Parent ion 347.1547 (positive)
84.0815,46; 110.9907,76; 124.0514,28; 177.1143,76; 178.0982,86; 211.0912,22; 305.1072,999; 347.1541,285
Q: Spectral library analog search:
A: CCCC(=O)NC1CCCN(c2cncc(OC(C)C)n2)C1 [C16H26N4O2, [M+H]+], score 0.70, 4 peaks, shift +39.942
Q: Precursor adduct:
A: [M+H]+
Q: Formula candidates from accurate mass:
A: C17H22N4O2S (+3.1 ppm), C16H26O6S (+7.0 ppm), C14H23F5N2S (-8.1 ppm), C22H22N2S (-8.5 ppm), C16H21F3N2O3 (-8.7 ppm); 67 CHNOPSFCl formulas within 10 ppm
Q: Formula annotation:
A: C17H22N4O2S
Q: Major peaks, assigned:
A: 305.1072 C14H17N4O2S+, 178.0982 C9H12N3O+, 177.1143 C9H13N4+, 110.9907 C5H3OS+, 84.0815 C5H10N+
Q: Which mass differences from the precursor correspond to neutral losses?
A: C3H6 (propene) to 305.1072
Q: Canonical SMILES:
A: N(C(=O)c1ccsc1)C1CCN(C(=O)c2ccnn2C(C)C)CC1
Q: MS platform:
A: Bruker timsTOF Pro 2
Q: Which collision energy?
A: 20 eV
Q: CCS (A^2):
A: 183.8
